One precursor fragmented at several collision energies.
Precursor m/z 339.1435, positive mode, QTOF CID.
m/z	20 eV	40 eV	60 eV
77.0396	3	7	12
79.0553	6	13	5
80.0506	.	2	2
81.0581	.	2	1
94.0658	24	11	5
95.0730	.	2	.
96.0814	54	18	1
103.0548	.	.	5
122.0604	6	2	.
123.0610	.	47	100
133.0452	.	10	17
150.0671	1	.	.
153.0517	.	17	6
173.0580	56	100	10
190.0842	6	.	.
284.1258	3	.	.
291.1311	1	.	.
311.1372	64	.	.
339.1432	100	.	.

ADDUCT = [M+H]+
FORMULA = C16H17F3N4O
SMILES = c12[nH]nnc1CC(C(=O)NC(c1cccc(C)c1)C(F)(F)F)CC2
